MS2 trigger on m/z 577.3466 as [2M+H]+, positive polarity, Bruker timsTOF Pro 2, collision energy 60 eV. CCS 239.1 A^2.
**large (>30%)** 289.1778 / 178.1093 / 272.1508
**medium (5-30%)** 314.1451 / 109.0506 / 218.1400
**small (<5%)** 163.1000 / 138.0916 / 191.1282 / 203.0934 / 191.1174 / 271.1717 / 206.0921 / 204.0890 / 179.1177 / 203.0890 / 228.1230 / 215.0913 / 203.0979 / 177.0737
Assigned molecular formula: C14H20N6O. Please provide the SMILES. CC(C)c1nnc2c(NC3CCC(=O)NC3C)nccn12. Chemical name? 6-methyl-5-{[3-(propan-2-yl)-[1,2,4]triazolo[4,3-a]pyrazin-8-yl]amino}piperidin-2-one.
